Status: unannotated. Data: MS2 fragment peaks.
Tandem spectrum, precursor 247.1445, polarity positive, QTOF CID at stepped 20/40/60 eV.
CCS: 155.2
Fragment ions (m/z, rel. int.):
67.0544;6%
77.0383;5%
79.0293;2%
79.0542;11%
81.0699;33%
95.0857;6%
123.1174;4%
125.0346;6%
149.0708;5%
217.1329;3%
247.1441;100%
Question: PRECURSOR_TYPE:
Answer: [M+H-CH3OH]+
Question: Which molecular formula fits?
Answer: C15H22N2O3
Question: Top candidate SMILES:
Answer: COCc1nocc1C(=O)N1CCCC1C1CCCC1
